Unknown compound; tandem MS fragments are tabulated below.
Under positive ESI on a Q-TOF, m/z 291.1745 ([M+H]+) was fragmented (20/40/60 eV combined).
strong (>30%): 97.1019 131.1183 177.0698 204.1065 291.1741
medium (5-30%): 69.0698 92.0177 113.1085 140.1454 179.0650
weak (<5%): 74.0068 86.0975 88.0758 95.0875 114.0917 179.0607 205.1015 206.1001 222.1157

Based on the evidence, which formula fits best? C13H26N2O3S
Translate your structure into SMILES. CCCNC(=O)C(C)NS(=O)(=O)CC1CCCCC1
